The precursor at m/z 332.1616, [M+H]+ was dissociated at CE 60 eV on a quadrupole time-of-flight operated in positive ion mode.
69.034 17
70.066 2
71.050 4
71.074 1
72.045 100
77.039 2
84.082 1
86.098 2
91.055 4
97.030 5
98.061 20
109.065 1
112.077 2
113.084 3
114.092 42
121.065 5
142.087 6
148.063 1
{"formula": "C17H21N3O4", "fragments": "142.087 C7H12NO2+, 121.065 C8H9O+, 114.092 C6H12NO+, 98.061 C5H8NO+, 97.030 C5H5O2+, 72.045 C3H6NO+, 71.050 C4H7O+, 69.034 C4H5O+", "smiles": "COc1cc(C)cc(-c2noc(C3CCC(C(=O)N(C)C)O3)n2)c1"}
